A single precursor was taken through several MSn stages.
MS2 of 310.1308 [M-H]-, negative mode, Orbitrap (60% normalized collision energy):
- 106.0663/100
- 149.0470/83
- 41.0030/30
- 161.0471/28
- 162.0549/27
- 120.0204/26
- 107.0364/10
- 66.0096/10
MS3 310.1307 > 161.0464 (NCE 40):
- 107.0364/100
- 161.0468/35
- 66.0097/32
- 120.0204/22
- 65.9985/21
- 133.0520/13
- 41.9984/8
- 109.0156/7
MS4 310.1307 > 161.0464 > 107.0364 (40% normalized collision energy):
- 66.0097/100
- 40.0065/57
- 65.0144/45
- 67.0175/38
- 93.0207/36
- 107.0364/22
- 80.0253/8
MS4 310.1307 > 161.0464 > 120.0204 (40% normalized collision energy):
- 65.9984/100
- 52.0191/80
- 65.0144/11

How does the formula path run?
C16H16N5O2- -(C9H11NO)-> C7H5N4O- -(C3H2O)-> C4H3N4-
C16H16N5O2- -(C9H11NO)-> C7H5N4O- -(C2H3N)-> C5H2N3O-
{"formula": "C16H17N5O2", "smiles": "Cc1ccc(NC(=O)CCc2c(C)nc3nc[nH]n3c2=O)cc1"}
